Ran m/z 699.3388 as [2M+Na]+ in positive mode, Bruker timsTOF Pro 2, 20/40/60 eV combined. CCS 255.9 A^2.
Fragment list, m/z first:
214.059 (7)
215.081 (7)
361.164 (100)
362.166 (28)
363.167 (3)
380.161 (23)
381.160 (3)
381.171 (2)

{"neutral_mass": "338.1743", "formula": "C19H22N4O2", "precursor_ion": "C38H44N8NaO4+", "fragments": "361.164 C19H22N4NaO2+; 214.059 C9H9N3NaO2+", "smiles": "CN(C)C(=O)c1cc(NC(=O)NC(c2ccccc2)C2CC2)ccn1"}
